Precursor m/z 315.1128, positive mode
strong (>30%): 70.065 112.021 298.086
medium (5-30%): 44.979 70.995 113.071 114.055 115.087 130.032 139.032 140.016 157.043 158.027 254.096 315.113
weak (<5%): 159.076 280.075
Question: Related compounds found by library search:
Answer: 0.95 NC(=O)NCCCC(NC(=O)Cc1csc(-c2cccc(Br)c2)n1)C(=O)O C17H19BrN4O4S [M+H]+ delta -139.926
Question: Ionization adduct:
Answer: [M+H]+
Question: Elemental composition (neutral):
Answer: C12H18N4O4S
Question: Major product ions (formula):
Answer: 298.086 C12H16N3O4S+; 140.016 C6H6NOS+; 139.032 C6H7N2S+; 112.021 C5H6NS+; 70.065 C4H8N+
Question: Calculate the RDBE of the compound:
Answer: 6
Question: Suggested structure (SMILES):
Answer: Cc1nc(CC(=O)NC(CCCNC(N)=O)C(=O)O)cs1
Question: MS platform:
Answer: Orbitrap ID-X, MSn scans merged into one pseudo-MS2
Question: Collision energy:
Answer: merged NCE 20/30/40/60
